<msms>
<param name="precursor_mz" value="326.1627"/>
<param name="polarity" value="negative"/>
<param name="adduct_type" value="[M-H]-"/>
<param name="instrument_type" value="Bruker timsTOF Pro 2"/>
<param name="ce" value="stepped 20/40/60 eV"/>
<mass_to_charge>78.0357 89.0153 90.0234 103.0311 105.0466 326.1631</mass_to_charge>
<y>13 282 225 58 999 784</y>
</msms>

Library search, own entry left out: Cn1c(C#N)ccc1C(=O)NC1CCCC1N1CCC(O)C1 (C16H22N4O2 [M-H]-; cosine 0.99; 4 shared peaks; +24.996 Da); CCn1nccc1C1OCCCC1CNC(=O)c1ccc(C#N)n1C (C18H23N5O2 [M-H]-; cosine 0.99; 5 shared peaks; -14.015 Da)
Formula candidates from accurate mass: C17H21N5O2 (+1.4 ppm), C11H27Cl2N7 (-1.6 ppm), C15H20F3N5 (+8.9 ppm); 30 CHNOPSFCl formulas within 10 ppm
Predicted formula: C17H21N5O2
Label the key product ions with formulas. 105.0466 C6H5N2-, 103.0311 C6H3N2-, 90.0234 C5H2N2-, 89.0153 C5HN2-
Structural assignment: Cn1nccc1C1OCCCC1CNC(=O)c1ccc(C#N)n1C
What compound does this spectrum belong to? 5-cyano-1-methyl-N-{[(2R,3S)-2-(1-methyl-1H-pyrazol-5-yl)oxan-3-yl]methyl}-1H-pyrrole-2-carboxamide
